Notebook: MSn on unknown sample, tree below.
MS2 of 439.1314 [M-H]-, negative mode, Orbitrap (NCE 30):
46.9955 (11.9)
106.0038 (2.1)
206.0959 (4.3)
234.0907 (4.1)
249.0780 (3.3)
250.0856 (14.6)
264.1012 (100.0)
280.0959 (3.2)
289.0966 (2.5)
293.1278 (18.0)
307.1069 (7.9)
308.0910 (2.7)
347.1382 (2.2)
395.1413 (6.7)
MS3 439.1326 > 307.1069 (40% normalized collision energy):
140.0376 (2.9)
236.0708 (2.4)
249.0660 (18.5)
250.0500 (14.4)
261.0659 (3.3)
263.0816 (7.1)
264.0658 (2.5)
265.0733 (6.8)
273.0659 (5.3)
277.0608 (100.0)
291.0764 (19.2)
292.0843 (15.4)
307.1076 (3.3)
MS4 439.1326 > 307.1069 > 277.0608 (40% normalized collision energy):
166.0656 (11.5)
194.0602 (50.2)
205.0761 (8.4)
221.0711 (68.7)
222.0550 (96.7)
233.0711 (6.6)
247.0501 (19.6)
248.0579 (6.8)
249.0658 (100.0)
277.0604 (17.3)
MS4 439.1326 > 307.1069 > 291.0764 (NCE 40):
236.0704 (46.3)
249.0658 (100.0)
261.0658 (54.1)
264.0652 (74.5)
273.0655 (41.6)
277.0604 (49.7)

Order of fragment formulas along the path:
C23H23N2O5S- -(C5H8O2S)-> C18H15N2O3- -(C2H6)-> C16H9N2O3-
C23H23N2O5S- -(C5H8O2S)-> C18H15N2O3- -(CH4)-> C17H11N2O3-
1. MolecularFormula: C23H24N2O5S
2. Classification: Quinolines and derivatives / Phenylquinolines
3. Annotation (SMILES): COc1ccc(-c2cc(C(=O)NC(CCSC)C(=O)O)c3ccccc3n2)cc1OC
